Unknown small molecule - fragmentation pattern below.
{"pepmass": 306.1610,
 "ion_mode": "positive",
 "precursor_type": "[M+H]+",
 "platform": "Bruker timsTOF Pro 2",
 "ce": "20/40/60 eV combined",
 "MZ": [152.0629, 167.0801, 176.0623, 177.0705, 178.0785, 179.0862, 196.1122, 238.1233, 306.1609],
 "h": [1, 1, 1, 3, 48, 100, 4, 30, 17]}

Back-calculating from [M+H]+, 306.1610 - 1.0073 yields a neutral mass of 305.1537 Da.
There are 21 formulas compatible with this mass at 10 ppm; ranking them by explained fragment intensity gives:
C19H19N3O +3.0 ppm, 99%
C12H16FN9 +8.0 ppm, 83%
C7H22F2N7O2P -1.1 ppm, 82%
C9H17F2N9O +4.3 ppm, 74%
C19H19N3O explains the most fragment signal, so it is taken as the formula (+3.0 ppm, 12 rings plus double bonds).
My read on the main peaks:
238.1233 C16H16NO+, loss of C3H4N2
196.1122 C14H14N+, loss of C5H6N2O
179.0862 C14H11+, loss of C5H9N3O
178.0785 C14H10+, loss of C5H10N3O
What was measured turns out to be CC(=O)NCc1ccccc1-c1ccc(Cn2ccnc2)cc1, i.e. C19H19N3O.
